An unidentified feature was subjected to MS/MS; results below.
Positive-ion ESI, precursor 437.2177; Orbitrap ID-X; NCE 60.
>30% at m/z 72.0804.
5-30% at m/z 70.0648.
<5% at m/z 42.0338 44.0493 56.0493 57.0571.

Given [M+H]+, one obtains M = 437.2177 - 1.0073 = 436.2104 Da.
Entry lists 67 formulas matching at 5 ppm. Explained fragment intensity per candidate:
C16H32N6O6S 0.0 ppm, 100%
C19H29ClN8O2 +0.5 ppm, 100%
C14H26F2N10O4 -0.5 ppm, 100%
C18H29N8O3P +0.9 ppm, 100%
C24H28N4O4 -1.4 ppm, 100%
Candidate C24H28N4O4 preferred (-1.4 ppm, RDBE 13); candidates such as C16H32N6O6S achieve the same coverage only with more heteroatom kinds.
Peak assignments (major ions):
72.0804 C4H10N+, loss of C20H19N3O4
70.0648 C4H8N+, loss of C20H21N3O4
44.0493 C2H6N+, loss of C22H23N3O4
Interpreted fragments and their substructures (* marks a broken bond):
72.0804 *CCN(C)C
70.0648 *CCN(C)C
On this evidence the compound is chroman 1 (C24H28N4O4), SMILES COc1ccc2c(c1)CC(C(=O)Nc1ccc(-c3cn[nH]c3)cc1OCCN(C)C)CO2.
